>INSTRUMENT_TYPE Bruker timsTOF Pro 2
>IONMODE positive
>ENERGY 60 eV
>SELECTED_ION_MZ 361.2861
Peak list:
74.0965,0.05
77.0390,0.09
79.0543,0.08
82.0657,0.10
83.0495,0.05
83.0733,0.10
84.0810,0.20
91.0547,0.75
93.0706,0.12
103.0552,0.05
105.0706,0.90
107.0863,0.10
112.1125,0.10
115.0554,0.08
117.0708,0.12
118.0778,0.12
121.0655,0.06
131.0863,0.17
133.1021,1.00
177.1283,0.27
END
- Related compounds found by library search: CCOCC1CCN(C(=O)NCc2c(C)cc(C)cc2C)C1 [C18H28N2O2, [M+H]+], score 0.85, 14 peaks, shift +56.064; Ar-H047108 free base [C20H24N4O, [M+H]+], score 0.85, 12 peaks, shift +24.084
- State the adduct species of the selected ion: [M+H]+
- What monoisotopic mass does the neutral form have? 360.2777
- Which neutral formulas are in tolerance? C22H36N2O2 (+3.2 ppm), C19H40N2O2S (-6.2 ppm), C17H34F2N6 (-6.9 ppm); 11 CHNOPSFCl formulas within 10 ppm
- Formula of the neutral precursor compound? C22H36N2O2
- Are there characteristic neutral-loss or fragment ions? 84.0810 = tetrahydropyridinium (piperidine type)
- Putative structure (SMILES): CCN(CC)C1CCN(C(=O)C(C)Oc2cccc(C(C)(C)C)c2)CC1
